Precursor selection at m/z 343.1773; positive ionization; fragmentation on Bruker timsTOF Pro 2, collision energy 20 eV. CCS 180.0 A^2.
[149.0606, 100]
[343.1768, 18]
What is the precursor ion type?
[M+H]+
Which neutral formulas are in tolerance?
C10H24ClFN8O2 (+1.6 ppm), C18H22N4O3 (+2.4 ppm), C15H26ClF3N2O (+4.2 ppm), C18H22F4N2 (-5.5 ppm), C15H32ClO4P (-7.7 ppm); 46 CHNOPSFCl formulas within 10 ppm
What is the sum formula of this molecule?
C18H22N4O3
Major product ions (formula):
149.0606 C9H9O2+
Double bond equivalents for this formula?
10
Give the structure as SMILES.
COc1ccnc(N2CCN(C(=O)c3cc(C)ccc3OC)CC2)n1
